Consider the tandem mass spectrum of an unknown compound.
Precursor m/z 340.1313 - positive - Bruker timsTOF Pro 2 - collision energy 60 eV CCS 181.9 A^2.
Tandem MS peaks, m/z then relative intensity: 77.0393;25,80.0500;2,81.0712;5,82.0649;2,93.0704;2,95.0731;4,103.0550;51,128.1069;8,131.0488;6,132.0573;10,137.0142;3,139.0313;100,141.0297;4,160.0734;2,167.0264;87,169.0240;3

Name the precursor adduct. [M+H]+
Which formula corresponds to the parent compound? C17H22ClNO4
Structure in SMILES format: O=C(Cc1cc(Cl)cc2c1OCC2)NCC(O)C1CCOCC1
